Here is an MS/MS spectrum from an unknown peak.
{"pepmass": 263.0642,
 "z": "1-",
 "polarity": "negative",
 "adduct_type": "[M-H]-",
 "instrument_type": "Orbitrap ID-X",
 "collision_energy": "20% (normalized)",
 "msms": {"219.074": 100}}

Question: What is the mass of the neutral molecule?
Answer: 264.0722
Question: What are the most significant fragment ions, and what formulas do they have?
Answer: 219.074 C9H10F3N2O-
Question: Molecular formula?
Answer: C10H11F3N2O3
Question: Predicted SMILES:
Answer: O=C(O)c1cnn(C2CCCOC2)c1C(F)(F)F
